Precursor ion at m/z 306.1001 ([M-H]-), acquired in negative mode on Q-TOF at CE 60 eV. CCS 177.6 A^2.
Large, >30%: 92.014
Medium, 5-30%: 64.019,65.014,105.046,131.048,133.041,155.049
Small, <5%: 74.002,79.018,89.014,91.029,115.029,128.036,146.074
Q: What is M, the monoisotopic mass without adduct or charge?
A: 307.1069
Q: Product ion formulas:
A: 133.041 C7H5N2O-; 105.046 C6H5N2-; 65.014 C3HN2-
Q: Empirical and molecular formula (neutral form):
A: C16H13N5O2
Q: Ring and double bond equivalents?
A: 13
Q: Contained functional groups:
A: amide, benzene ring, furan, pyrazole
Q: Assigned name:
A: 5-(furan-2-yl)-N-(1-methyl-1H-indazol-6-yl)-1H-pyrazole-3-carboxamide
Q: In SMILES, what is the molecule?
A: c1nn(C)c2cc(NC(=O)c3cc(-c4ccco4)[nH]n3)ccc12
